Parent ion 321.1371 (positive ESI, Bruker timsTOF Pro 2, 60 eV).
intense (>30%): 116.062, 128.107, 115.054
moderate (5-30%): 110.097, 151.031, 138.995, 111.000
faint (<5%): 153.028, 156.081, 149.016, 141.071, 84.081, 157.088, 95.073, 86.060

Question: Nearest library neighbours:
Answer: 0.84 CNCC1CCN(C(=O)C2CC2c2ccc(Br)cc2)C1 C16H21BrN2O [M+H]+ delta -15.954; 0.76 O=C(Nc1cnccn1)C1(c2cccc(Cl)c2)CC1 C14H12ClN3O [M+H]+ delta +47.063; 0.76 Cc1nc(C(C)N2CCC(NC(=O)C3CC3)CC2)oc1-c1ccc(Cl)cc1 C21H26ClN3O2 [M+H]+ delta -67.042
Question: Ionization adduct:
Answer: [M+H]+
Question: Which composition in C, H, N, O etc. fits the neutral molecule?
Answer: C17H21ClN2O2
Question: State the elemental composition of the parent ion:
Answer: C17H22ClN2O2+
Question: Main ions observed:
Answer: 156.081 C11H10N+, 128.107 C7H14NO+, 111.000 C6H4Cl+, 110.097 C7H12N+
Question: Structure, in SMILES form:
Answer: Cc1nc(C(C)N2CC(C)C(O)C2)oc1-c1ccc(Cl)cc1
